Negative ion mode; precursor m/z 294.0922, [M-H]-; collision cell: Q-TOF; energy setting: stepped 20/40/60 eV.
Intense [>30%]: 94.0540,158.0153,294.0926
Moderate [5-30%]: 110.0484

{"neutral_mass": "295.0991", "candidate_formulas": "C13H17N3O3S (+1.4 ppm), C11H19F2N3S2 (+2.1 ppm), C9H16F2N5O2P (-5.1 ppm); 35 CHNOPSFCl formulas within 10 ppm", "formula": "C13H17N3O3S", "name": "N-(4-methoxyphenyl)-N,3,5-trimethyl-1H-pyrazole-4-sulfonamide", "smiles": "COc1ccc(N(C)S(=O)(=O)c2c(C)n[nH]c2C)cc1"}
